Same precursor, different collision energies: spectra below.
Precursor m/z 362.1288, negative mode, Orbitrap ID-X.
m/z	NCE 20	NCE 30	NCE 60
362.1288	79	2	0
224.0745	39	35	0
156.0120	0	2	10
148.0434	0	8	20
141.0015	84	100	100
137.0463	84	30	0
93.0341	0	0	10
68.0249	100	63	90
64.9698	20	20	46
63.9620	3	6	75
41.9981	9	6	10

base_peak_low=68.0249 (C2H2N3-); base_peak_high=141.0015 (C6H5O2S-)
Adduct: [M-H]-. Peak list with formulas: 224.0745 C11H14NO2S-; 156.0120 C6H6NO2S-; 148.0434 C5H10NO2S-; 141.0015 C6H5O2S-; 137.0463 C5H5N4O-; 68.0249 C2H2N3-; 64.9698 HO2S-; 63.9620 O2S-. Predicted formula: C16H21N5O3S. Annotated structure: O=C(NCCn1cncn1)c1ccccc1S(=O)(=O)N1CCCCC1.
